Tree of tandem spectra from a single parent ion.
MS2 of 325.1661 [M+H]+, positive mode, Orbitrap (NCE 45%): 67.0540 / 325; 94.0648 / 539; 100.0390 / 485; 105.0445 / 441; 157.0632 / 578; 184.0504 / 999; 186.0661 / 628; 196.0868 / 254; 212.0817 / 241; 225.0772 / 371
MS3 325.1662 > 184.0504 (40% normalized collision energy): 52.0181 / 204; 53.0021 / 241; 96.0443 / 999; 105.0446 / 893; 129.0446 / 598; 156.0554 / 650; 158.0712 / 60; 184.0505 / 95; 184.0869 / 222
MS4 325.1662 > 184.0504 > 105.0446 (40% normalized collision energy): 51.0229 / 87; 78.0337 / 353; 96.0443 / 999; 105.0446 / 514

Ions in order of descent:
C18H21N4O2+ -(C8H15NO)-> C10H6N3O+
Formula	C18H20N4O2
Smiles	O=C(c1cnc(-c2ccccn2)nc1)N(CC1CCOC1)C1CC1
